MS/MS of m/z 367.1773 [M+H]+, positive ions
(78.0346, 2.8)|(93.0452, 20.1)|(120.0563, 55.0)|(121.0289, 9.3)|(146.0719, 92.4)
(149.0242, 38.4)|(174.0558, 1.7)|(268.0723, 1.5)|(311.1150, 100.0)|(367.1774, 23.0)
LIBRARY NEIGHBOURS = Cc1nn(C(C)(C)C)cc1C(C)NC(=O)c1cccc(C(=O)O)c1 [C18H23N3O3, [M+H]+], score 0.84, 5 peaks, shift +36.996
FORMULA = C20H22N4O3
FRAGMENTS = 311.1150 C16H15N4O3+, 149.0242 C8H5O3+, 146.0719 C8H8N3+, 121.0289 C7H5O2+, 120.0563 C6H6N3+
SMILES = n1nc(C(C)NC(=O)c2cccc(C(=O)OC(C)(C)C)c2)n2ccccc12
INSTRUMENT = Bruker timsTOF Pro 2
COLLISION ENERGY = stepped 20/40/60 eV
CCS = 202.0
